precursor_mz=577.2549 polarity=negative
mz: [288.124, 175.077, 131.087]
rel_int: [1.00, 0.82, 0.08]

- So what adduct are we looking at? [2M-H]-
- Formula: C16H19NO4
- Assigned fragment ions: 288.124 C16H18NO4-; 175.077 C11H11O2-; 131.087 C10H11-
- Assigned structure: O=C(O)C1COCCN1C(=O)c1ccc2c(c1)CCCC2
- Which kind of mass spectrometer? Bruker timsTOF Pro 2
- Energy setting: 20/40/60 eV combined
- CCS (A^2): 231.4
